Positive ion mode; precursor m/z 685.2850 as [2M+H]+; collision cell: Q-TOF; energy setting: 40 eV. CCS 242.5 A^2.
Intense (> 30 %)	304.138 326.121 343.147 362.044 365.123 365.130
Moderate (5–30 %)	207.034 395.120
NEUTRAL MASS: 342.1380
FORMULA: C19H19FN2O3
